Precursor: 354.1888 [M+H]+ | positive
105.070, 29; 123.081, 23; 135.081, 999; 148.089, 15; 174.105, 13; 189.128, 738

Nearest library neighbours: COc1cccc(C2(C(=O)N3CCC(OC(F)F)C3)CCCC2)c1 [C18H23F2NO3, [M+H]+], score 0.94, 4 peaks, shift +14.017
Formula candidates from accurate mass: C12H25F2N7OS (+1.7 ppm), C19H25F2NO3 (+3.6 ppm), C14H28FN3O4S (+8.7 ppm), C15H28FNO7 (-9.8 ppm); 37 CHNOPSFCl formulas within 10 ppm
Elemental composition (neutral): C19H25F2NO3
What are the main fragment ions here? 189.128 C13H17O+; 135.081 C9H11O+
What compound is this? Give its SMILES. COc1cc(C2(C(=O)N3CCC(OC(F)F)C3)CCCC2)ccc1C
MS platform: Bruker timsTOF Pro 2
CE: 40 eV
